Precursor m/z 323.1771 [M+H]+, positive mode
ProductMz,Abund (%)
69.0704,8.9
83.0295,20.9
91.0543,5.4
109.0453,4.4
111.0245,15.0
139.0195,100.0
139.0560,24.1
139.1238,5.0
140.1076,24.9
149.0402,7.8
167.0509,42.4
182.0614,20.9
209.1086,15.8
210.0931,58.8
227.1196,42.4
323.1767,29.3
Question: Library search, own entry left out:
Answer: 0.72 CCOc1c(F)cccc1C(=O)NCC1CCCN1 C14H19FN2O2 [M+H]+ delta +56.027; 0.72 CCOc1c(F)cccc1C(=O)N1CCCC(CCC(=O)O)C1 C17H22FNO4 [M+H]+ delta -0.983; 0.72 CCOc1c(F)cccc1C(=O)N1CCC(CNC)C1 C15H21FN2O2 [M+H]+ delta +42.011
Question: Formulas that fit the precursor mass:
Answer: C17H23FN2O3 (+1.7 ppm), C14H24F2N2O4 (-1.8 ppm), C12H27ClN6S (-2.5 ppm), C10H26N8S2 (-7.3 ppm), C15H22F4N2O (+9.3 ppm); 27 CHNOPSFCl formulas within 10 ppm
Question: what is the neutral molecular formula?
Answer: C17H23FN2O3
Question: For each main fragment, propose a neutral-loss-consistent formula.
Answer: 210.0931 C11H13FNO2+, 167.0509 C9H8FO2+, 139.0195 C7H4FO2+
Question: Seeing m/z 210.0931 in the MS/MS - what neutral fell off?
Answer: C6H11NO
Question: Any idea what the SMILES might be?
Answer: CCOc1c(F)cccc1C(=O)NCCNC(=O)C1CCCC1
Question: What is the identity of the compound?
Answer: N-[2-(cyclopentylformamido)ethyl]-2-ethoxy-3-fluorobenzamide
Question: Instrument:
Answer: Bruker timsTOF Pro 2
Question: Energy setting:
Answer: stepped 20/40/60 eV
Question: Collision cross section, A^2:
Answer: 178.1
